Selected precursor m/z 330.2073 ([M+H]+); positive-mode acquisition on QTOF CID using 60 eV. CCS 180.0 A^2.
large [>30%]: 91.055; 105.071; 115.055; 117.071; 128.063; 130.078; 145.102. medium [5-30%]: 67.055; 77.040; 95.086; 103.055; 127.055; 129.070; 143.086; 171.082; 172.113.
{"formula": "C20H27NO3", "rdbe": "8", "groups": "carboxylic acid, secondary amine, benzene ring", "smiles": "O=C(O)c1ccc2c(c1)C(CNC1CCOC3(CCC3)C1)CCC2", "name": "8-[({5-oxaspiro[3.5]nonan-8-yl}amino)methyl]-5,6,7,8-tetrahydronaphthalene-2-carboxylic acid"}
